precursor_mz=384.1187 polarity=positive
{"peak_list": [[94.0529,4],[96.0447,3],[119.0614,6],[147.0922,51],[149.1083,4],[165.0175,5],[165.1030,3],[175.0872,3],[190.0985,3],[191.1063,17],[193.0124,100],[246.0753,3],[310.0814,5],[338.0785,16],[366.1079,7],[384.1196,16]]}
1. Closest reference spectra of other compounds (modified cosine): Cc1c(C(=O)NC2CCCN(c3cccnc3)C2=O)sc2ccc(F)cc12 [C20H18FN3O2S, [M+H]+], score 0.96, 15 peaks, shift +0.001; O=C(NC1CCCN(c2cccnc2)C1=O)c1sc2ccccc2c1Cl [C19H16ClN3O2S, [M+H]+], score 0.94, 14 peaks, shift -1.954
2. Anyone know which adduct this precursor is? [M+H]+
3. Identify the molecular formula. C20H18FN3O2S
4. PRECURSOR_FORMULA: C20H19FN3O2S+
5. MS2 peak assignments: 366.1079 C20H17FN3OS+; 338.0785 C18H13FN3OS+; 310.0814 C17H13FN3S+; 193.0124 C10H6FOS+; 165.0175 C9H6FS+; 147.0922 C9H11N2+; 94.0529 C5H6N2+
6. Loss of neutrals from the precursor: H2O (water) to 366.1079
7. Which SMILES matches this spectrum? Cc1c(C(=O)NC2CCCN(c3cccnc3)C2=O)sc2cccc(F)c12
8. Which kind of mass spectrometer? Bruker timsTOF Pro 2
9. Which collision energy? 40 eV
10. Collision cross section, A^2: 195.0
